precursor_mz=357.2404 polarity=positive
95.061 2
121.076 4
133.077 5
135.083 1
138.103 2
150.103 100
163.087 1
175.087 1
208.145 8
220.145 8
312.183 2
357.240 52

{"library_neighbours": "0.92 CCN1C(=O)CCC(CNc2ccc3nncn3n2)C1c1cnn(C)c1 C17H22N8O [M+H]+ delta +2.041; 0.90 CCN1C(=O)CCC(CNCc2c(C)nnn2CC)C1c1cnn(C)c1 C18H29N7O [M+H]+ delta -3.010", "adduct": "[M+H]+", "neutral_mass": "356.2325", "formula": "C19H28N6O", "smiles": "CCc1nc(C)cc(NCC2CCC(=O)N(CC)C2c2cnn(C)c2)n1", "name": "(5R,6S)-1-ethyl-5-{[(2-ethyl-6-methylpyrimidin-4-yl)amino]methyl}-6-(1-methyl-1H-pyrazol-4-yl)piperidin-2-one", "instrument": "Bruker timsTOF Pro 2", "collision_energy": "20/40/60 eV combined", "ccs": "193.0"}
